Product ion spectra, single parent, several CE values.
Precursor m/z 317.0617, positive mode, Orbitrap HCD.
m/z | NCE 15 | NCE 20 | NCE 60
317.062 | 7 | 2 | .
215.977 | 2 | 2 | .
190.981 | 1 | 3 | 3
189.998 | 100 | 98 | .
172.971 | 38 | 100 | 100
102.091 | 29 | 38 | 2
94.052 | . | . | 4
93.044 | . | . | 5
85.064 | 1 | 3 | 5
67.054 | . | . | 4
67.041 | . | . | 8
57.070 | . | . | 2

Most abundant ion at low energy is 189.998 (C5H9BrN3+); at high energy it is 172.971 (C5H6BrN2+).
Adduct: [M+H]+
Fragments: 189.998 C5H9BrN3+, 172.971 C5H6BrN2+, 102.091 C5H12NO+
Formula: C11H17BrN4O2
Smiles: Cn1cc(Br)c(CNC(=O)NC2CCCOC2)n1
